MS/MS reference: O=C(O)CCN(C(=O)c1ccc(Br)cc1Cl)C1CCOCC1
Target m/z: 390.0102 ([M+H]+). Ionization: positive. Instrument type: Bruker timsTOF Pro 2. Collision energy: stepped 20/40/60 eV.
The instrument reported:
```
216.9047 1.00
218.9135 0.12
373.9978 0.08
74.0167 0.07
307.9533 0.06
188.9089 0.06
```
